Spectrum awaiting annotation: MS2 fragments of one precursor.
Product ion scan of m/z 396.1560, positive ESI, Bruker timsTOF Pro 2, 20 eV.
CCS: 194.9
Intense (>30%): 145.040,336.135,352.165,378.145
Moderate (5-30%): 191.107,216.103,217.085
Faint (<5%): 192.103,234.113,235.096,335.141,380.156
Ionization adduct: [M+H]+
Elemental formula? C21H21N3O5
SMILES: COc1cc2c(cc1OC)C(CC(=O)O)N(C(=O)c1cccc3cn[nH]c13)CC2
